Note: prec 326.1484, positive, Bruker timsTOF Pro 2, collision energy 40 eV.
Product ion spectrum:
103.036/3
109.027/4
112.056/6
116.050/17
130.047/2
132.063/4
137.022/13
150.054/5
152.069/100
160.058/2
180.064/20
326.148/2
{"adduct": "[M+H]+", "formula": "C16H18F3N3O", "smiles": "CN1CC(C(=O)N(C)Cc2cccc(C#N)c2)C(C(F)(F)F)C1"}
